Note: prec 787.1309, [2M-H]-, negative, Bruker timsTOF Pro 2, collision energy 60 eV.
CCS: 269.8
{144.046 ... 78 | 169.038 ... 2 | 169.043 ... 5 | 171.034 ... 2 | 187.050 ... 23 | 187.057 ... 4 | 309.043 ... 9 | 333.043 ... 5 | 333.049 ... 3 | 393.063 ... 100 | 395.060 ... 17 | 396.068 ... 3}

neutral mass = 394.0696
formula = C19H14ClF3N2O2
fragments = 144.046 C9H6NO-
smiles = O=C(NC(CC(F)(F)F)c1ccc(Cl)cc1)c1c[nH]c(=O)c2ccccc12
name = N-[1-(4-chlorophenyl)-3,3,3-trifluoropropyl]-1-oxo-1,2-dihydroisoquinoline-4-carboxamide
